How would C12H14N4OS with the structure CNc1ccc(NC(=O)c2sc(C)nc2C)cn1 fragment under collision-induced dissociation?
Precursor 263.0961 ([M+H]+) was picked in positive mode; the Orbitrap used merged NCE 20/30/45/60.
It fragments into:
(70.9947, 9%); (96.0680, 4%); (108.0554, 2%) <C5H6N3+>; (109.0632, 4%) <C5H7N3+>; (112.0213, 18%) <C5H6NS+>; (114.0371, 4%) <C5H8NS+>; (125.0709, 3%); (135.0426, 22%) <C6H5N3O+>; (140.0164, 17%) <C6H6NOS+>; (148.0504, 3%) <C7H6N3O+>; (150.0661, 42%) <C7H8N3O+>; (263.0961, 100%) <C12H15N4OS+>
